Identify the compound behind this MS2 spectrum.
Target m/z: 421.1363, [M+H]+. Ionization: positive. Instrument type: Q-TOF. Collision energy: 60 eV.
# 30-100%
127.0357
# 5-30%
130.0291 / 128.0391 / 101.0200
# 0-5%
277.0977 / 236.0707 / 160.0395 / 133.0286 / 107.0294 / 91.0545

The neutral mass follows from [M+H]+ as 421.1363 - 1.0073 = 420.1290 Da.
Mass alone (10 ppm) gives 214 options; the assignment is C24H18F2N2O3, error +1.1 ppm, RDBE 16.
So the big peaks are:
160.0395 C9H6NO2+, loss of C15H13F2NO
130.0291 C8H4NO+, loss of C16H15F2NO2
127.0357 C7H5F2+, loss of C17H14N2O3
107.0294 C7H4F+, loss of C17H15FN2O3
91.0545 C7H7+, loss of C17H12F2N2O3; benzyl/tropylium
The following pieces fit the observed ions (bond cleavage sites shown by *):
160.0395 *CN1C(=O)c2ccccc2C1=O
130.0291 *c1ccc(C(=O)N(*)C)cc1
127.0357 *Cc1ccc(F)c(F)c1
91.0545 *Cc1ccc(*)cc1
The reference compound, C(c1ccc(F)c(F)c1)N(C)C(=O)c1ccc(CN2C(=O)c3ccccc3C2=O)cc1, has the formula C24H18F2N2O3.
